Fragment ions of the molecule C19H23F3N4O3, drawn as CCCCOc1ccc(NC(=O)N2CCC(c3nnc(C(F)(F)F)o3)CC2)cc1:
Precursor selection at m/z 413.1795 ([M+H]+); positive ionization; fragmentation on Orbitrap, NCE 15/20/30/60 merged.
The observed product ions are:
Dominant: 96.080 [C6H10N+] 205.058 [C8H8F3N2O+] 222.085 [C8H11F3N3O+] 248.064 [C9H9F3N3O2+] 249.140 266.075 413.179 [C19H24F3N4O3+]
Intermediate: 95.049 [C6H7O+]
